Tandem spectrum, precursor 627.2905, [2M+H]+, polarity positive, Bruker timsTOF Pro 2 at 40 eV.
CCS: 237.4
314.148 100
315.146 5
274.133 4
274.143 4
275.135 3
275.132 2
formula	C15H18F3N3O
rdbe	7
